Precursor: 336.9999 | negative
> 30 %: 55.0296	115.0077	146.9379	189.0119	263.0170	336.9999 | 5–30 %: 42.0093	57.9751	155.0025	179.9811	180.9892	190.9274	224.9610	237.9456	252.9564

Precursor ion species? [M-H]-. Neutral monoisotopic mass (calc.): 338.0078. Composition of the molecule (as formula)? C11H10N6OS3. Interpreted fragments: 179.9811 C7H4N2S2-, 155.0025 C4H3N4OS-, 115.0077 C2H3N4S-. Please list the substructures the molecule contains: amide; thioether; thiophene; thiazole. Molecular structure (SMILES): Cn1nnnc1SCC(=O)Nc1nc(-c2cccs2)cs1. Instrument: Orbitrap ID-X. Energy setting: NCE 20.
